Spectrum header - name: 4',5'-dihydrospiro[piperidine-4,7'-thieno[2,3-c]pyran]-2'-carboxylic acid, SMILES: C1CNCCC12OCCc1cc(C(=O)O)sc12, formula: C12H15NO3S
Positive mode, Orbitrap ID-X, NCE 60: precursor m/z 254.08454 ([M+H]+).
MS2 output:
strong (>30%): 42.03373 [C2H4N+] 44.04937 [C2H6N+]
medium (5-30%): 56.04933 [C3H6N+] 91.05409 [C7H7+] 97.01053 [C5H5S+] 123.02626 [C7H7S+] 135.02634 [C8H7S+] 148.03424 [C9H8S+]
